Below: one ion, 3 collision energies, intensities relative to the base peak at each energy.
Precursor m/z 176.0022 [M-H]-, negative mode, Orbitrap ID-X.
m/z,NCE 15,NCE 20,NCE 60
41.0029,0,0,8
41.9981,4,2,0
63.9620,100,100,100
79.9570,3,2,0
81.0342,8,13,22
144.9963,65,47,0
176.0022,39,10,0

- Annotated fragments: 144.9963 C5H5O3S-; 81.0342 C5H5O-; 63.9620 O2S-
- Give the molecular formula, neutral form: C5H7NO4S
- Give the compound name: Cimlanod
- Structure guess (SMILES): Cc1ccc(S(=O)(=O)NO)o1
